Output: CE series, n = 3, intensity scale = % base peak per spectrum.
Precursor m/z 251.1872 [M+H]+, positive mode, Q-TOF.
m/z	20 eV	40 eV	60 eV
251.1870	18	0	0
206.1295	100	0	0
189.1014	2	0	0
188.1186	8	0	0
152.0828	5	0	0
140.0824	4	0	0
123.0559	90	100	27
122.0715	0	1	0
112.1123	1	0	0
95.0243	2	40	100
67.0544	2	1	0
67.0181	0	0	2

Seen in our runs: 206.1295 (C11H16N3O+) tops the low-energy scan, 95.0243 (C4H3N2O+) tops the high-energy scan.
1. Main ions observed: 206.1295 C11H16N3O+; 123.0559 C6H7N2O+; 95.0243 C4H3N2O+
2. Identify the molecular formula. C13H22N4O
3. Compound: N-[2-cyclopropyl-2-(dimethylamino)ethyl]-1-ethyl-1H-pyrazole-3-carboxamide
4. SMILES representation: CCn1ccc(C(=O)NCC(C2CC2)N(C)C)n1
